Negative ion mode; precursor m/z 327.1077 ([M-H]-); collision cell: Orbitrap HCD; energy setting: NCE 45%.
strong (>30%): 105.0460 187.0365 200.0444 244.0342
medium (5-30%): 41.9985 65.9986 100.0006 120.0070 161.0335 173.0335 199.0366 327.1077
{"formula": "C14H15F3N4O2", "smiles": "Cc1nc(C(=O)Nc2cc(C(C)(C)C)no2)cc(C(F)(F)F)n1"}
